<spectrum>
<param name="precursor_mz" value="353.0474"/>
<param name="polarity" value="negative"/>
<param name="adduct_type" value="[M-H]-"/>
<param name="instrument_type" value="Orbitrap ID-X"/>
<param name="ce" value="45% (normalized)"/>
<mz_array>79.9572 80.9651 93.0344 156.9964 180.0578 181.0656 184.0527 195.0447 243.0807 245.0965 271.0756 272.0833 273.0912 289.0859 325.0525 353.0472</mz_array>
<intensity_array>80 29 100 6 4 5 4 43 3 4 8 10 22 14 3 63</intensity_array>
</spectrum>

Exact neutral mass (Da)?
354.0562
Assign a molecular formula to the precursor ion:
C19H13O5S-
Fragment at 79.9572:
O3S-
Structurally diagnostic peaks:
79.9572 = SO3 radical anion
What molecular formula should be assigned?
C19H14O5S
Propose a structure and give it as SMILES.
O=C1C=CC(=C(c2ccc(O)cc2)c2ccccc2S(=O)(=O)O)C=C1
